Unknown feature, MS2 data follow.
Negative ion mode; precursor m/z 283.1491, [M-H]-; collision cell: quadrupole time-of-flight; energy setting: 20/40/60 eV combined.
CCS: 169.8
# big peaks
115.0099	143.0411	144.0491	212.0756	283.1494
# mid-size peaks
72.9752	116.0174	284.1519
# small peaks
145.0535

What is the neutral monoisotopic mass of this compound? 284.1558. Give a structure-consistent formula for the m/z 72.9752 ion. C2HOS-. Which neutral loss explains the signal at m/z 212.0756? C4H9N. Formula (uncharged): C14H24N2O2S. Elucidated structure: CC(C)(SCC(=O)NC1CCC1)C(=O)NC1CCC1. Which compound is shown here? N-cyclobutyl-2-{[(cyclobutylcarbamoyl)methyl]sulfanyl}-2-methylpropanamide.
